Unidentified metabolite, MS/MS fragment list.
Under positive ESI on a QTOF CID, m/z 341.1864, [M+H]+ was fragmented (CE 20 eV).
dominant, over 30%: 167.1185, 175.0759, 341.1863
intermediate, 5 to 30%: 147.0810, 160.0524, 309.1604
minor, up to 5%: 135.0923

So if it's [M+H]+, the molecule itself is 341.1864 - 1.0073 = 340.1791 Da.
Within 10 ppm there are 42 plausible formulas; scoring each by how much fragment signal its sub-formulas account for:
C20H24N2O3 +1.3 ppm, 100%
C17H25FN2O4 -2.1 ppm, 94%
C10H22F2N8O3 +2.4 ppm, 95%
C14H25N6O2P +4.3 ppm, 100%
Tie-break: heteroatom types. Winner C20H24N2O3 (+1.3 ppm, RDBE 10); runner-up C14H25N6O2P needs more element kinds.
Given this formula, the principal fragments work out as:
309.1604 C19H21N2O2+, loss of methanol (CH4O)
175.0759 C11H11O2+, loss of C9H14N2O
167.1185 C9H15N2O+, loss of C11H10O2
160.0524 C10H8O2+, loss of C10H17N2O
147.0810 C10H11O+, loss of C10H14N2O2
135.0923 C8H11N2+, loss of C12H14O3
Answer: N-(2-methoxyethyl)-2-(4-methoxyphenyl)-N-[(pyridin-2-yl)methyl]cyclopropane-1-carboxamide; C20H24N2O3; C(CN(Cc1ccccn1)C(=O)C1CC1c1ccc(OC)cc1)OC
